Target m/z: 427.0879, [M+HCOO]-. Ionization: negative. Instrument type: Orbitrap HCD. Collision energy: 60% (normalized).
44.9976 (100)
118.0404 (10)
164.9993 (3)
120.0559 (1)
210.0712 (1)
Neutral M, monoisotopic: 382.0900. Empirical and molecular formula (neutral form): C19H15FN4O2S. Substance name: N-BENZYL-N-(3-FLUOROPHENYL)-[1,2,4]TRIAZOLO[4,3-A]PYRIDINE-6-SULFONAMIDE. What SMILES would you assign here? O=S(=O)(c1ccc2nncn2c1)N(Cc1ccccc1)c1cccc(F)c1.
